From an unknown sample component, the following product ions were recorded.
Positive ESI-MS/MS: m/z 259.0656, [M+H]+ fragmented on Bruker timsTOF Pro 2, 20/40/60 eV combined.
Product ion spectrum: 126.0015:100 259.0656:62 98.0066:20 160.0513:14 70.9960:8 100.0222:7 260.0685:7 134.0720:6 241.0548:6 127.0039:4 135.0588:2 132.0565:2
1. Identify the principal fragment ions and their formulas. 160.0513 C8H6N3O+, 126.0015 C5H4NOS+, 98.0066 C4H4NS+
2. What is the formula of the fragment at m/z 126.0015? C5H4NOS+
3. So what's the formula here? C12H10N4OS
4. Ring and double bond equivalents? 10
5. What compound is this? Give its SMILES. Cc1ncsc1C(=O)Nc1nc2ccccc2[nH]1
